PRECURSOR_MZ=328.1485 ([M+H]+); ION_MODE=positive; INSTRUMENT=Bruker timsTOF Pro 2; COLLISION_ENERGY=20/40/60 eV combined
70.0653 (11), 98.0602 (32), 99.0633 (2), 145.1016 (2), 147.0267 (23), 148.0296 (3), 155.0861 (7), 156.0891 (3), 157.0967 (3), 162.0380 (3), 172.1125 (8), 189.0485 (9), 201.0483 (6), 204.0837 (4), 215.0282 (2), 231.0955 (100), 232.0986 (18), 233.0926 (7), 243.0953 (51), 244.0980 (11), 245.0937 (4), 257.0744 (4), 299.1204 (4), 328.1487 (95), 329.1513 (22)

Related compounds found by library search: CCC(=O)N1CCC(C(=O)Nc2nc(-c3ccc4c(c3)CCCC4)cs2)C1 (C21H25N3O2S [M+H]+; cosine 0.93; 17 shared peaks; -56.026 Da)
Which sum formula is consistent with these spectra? C18H21N3OS
Which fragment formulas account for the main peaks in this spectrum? 243.0953 C14H15N2S+; 231.0955 C13H15N2S+; 189.0485 C10H9N2S+; 98.0602 C5H8NO+; 70.0653 C4H8N+
SMILES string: N(C(=O)C1CCNC1)c1nc(-c2ccc3c(c2)CCCC3)cs1
